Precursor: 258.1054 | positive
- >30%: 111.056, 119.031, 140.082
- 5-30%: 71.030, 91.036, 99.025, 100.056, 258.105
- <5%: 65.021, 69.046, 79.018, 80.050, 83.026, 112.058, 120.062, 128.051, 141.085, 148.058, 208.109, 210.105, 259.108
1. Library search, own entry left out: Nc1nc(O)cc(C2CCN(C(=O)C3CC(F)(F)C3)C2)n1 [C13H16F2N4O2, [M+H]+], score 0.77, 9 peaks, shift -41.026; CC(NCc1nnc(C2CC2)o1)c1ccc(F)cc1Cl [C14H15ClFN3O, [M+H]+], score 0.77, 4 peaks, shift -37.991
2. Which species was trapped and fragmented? [M+H]+
3. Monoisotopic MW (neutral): 257.0976
4. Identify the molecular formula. C11H13F2N3O2
5. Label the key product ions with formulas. 140.082 C6H10N3O+, 119.031 C5H5F2O+, 111.056 C5H7N2O+
6. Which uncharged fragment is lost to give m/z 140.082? C5H4F2O
7. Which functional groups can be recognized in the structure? amide
8. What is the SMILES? Cc1noc(C2CN(C(=O)C3C(C)C3(F)F)C2)n1
9. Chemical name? 5-[1-(2,2-difluoro-3-methylcyclopropanecarbonyl)azetidin-3-yl]-3-methyl-1,2,4-oxadiazole
10. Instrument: Bruker timsTOF Pro 2
11. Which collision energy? stepped 20/40/60 eV
12. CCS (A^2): 157.4
